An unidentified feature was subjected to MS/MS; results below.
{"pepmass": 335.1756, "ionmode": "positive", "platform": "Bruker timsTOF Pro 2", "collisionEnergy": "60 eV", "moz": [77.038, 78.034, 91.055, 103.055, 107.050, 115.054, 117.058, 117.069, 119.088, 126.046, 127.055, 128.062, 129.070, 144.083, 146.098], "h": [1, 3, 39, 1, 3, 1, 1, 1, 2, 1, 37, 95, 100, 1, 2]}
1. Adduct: [M+H]+
2. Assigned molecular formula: C21H22N2O2
3. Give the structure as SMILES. C(C)(NC(=O)NC1C2Cc3ccccc3C21)C1COc2ccccc21
